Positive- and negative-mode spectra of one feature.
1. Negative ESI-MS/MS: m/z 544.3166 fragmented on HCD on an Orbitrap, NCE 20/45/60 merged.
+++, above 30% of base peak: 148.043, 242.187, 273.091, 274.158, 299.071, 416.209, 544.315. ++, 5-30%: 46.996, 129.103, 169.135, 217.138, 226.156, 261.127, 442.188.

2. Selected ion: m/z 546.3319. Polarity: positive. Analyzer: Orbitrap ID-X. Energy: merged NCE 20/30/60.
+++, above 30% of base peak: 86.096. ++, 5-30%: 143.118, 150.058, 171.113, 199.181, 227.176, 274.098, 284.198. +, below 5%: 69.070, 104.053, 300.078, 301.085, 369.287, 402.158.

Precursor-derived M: 545.3239 from 544.3166 as [M-H]-; 545.3246 from 546.3319 as [M+H]+.
Formula: C25H47N5O6S
Fragments: from the [M+H]+ precursor, 284.198 C14H26N3O3+, 199.181 C11H23N2O+, 150.058 C5H12NO2S+, 143.118 C7H15N2O+, 86.096 C5H12N+
Smiles: CCC(C)C(N)C(=O)NC(C(=O)NCC(=O)NC(CC(C)C)C(=O)NC(CCSC)C(=O)O)C(C)CC
